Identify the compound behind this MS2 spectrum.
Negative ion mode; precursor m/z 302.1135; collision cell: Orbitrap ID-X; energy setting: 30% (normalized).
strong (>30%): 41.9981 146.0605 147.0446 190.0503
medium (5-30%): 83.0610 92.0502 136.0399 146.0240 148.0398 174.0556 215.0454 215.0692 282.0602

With [M-H]- as the ion type, we get M = 302.1135 + 1.0073 = 303.1208.
How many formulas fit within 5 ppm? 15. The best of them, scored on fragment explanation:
C9H18N7O3P -0.3 ppm, 96%
C10H18ClN7O2 -0.9 ppm, 87%
C15H17N3O4 -3.7 ppm, 96%
C8H22N3O7P +4.1 ppm, 81%
C7H19ClFN7O3 -4.7 ppm, 86%
Tie-break: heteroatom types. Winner C15H17N3O4 (-3.7 ppm, RDBE 9); runner-up C9H18N7O3P needs more element kinds.
Explaining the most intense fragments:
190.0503 C10H8NO3-, loss of C5H8N2O
174.0556 C10H8NO2-, loss of C5H8N2O2
147.0446 C9H7O2-, loss of C6H9N3O2
146.0605 C9H8NO-, loss of C6H8N2O3
41.9981 CNO-, loss of C14H16N2O3; cyanate
Q: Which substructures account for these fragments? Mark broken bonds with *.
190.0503 *CCC(=O)Nc1ccc(C(=O)O)cc1
174.0556 *CCC(=O)Nc1ccc(C(*)=O)cc1
146.0605 *CCC(=O)Nc1ccc(*)cc1
All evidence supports C15H17N3O4 with the connectivity CC(C)c1noc(CCC(=O)Nc2ccc(C(=O)O)cc2)n1.
Isomers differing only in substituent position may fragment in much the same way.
